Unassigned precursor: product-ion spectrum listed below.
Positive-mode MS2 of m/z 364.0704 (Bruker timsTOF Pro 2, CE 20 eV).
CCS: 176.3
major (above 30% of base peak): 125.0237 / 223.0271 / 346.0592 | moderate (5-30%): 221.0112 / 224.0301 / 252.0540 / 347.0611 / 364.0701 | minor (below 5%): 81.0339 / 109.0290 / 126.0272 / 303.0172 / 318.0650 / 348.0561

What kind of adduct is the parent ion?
[M+H]+
Based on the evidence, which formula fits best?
C16H14ClN3O5
Structure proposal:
O=C(NCc1ccc(C(=O)O)o1)c1ccc(Cl)c(N2CCNC2=O)c1
Assigned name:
5-({[4-chloro-3-(2-oxoimidazolidin-1-yl)phenyl]formamido}methyl)furan-2-carboxylic acid
